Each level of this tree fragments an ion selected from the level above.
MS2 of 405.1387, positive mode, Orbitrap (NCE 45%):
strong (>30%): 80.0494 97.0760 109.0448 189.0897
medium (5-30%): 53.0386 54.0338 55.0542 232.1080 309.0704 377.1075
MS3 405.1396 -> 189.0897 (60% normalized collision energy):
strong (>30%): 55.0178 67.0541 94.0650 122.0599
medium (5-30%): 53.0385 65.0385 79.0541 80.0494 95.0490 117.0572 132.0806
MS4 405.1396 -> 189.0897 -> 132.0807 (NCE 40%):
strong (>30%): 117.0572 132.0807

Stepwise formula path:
C19H22FN4O3S+ -(C9H11FNO2S)-> C10H11N3O+
Adduct	[M+H]+
Formula	C19H21FN4O3S
Smiles	n1nc(C2CCC2)oc1-c1[nH]c(C)c(S(=O)(=O)NCc2ccccc2F)c1C
Name	5-(5-CYCLOBUTYL-1,3,4-OXADIAZOL-2-YL)-N-[(2-FLUOROPHENYL)METHYL]-2,4-DIMETHYL-1H-PYRROLE-3-SULFONAMIDE
